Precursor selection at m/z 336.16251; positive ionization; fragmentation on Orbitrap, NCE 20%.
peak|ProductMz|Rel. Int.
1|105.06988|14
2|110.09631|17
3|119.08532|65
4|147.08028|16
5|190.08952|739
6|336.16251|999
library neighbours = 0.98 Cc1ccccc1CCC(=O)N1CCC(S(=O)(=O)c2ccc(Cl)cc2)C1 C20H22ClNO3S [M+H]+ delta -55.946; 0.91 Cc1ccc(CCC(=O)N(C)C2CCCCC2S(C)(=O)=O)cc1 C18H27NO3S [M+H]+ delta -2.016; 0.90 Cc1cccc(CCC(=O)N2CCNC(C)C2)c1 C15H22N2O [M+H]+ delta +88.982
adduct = [M+H]+
formula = C18H25NO3S
rdbe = 7
smiles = Cc1ccccc1CCC(=O)N1C2CCC1CC(S(C)(=O)=O)C2
